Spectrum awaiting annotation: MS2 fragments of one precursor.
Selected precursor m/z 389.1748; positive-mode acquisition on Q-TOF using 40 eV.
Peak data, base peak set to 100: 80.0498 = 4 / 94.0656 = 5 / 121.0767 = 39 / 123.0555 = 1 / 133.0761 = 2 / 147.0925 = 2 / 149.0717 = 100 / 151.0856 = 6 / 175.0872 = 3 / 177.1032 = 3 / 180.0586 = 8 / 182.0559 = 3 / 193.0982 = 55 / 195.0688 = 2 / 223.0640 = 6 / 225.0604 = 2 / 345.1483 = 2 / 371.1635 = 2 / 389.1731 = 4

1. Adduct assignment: [M+H]+
2. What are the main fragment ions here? 223.0640 C11H12ClN2O+; 180.0586 C10H11ClN+; 151.0856 C8H11N2O+; 149.0717 C8H9N2O+; 121.0767 C7H9N2+
3. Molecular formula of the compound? C20H25ClN4O2
4. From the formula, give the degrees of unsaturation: 10
5. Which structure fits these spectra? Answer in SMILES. CC1Cc2c(nn(C)c2C(=O)N2CCC(c3ccc(Cl)cn3)CC2)C(C)O1
